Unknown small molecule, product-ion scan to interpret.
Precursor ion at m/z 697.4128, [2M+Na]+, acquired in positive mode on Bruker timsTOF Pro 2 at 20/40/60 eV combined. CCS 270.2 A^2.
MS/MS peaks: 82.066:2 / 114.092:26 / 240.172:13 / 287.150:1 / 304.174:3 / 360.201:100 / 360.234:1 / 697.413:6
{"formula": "C16H27N5O3", "name": "1-[(5-ethyl-1,2,4-oxadiazol-3-yl)methyl]-4-[(2S,4S)-4-methoxy-1-methylpyrrolidine-2-carbonyl]piperazine", "smiles": "CCc1nc(CN2CCN(C(=O)C3CC(OC)CN3C)CC2)no1"}
